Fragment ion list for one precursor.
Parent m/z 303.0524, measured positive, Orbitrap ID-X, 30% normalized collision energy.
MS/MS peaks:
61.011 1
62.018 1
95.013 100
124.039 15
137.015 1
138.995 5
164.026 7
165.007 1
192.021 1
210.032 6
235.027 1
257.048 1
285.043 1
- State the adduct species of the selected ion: [M+H]+
- Calc. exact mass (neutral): 302.0458
- Deduce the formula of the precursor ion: C15H12ClN2O3+
- Peak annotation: 164.026 C9H7ClN+; 124.039 C6H6NO2+; 95.013 C5H3O2+
- State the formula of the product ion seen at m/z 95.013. C5H3O2+
- Proposed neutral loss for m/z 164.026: C6H5NO3
- Which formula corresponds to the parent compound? C15H11ClN2O3
- Please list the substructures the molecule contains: amide; benzene ring; furan; aryl chloride
- Give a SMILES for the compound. O=C(NCc1cc(-c2ccc(Cl)cc2)on1)c1ccco1
